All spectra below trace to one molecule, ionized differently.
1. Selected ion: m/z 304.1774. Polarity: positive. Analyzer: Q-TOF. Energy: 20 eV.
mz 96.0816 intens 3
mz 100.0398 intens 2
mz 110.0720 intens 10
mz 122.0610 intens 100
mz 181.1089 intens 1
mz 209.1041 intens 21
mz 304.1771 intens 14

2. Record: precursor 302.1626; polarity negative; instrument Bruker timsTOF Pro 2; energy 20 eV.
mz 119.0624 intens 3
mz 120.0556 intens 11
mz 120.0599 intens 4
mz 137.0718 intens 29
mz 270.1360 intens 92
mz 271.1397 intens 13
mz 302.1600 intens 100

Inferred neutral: 303.1701 from 304.1774 as [M+H]+, 303.1699 from 302.1626 as [M-H]-
1. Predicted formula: C15H21N5O2
2. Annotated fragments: from the [M+H]+ precursor, 209.1041 C9H13N4O2+; 122.0610 C7H8NO+; 110.0720 C5H8N3+
3. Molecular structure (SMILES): COC1CC(c2nc(C)n[nH]2)N(C(=O)c2ccc(C)n2C)C1
4. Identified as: 5-[(2S,4R)-1-(1,5-dimethyl-1H-pyrrole-2-carbonyl)-4-methoxypyrrolidin-2-yl]-3-methyl-1H-1,2,4-triazole
